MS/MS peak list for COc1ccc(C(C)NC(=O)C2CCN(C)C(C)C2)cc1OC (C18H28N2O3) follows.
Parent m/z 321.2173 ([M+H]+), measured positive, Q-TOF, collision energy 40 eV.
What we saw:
79.0543/0.02 C6H7+; 81.0702/0.02 C6H9+; 95.0611/0.05 C5H7N2+; 103.0544/0.02 C8H7+; 105.0702/0.06 C8H9+; 133.0665/0.06 C9H9O+; 134.0727/0.06 C9H10O+; 135.0556/0.26; 140.1072/0.09 C8H14NO+; 150.0680/0.19 C9H10O2+; 165.0915/1.00 C10H13O2+; 175.1235/0.03
CCS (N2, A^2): 182.6
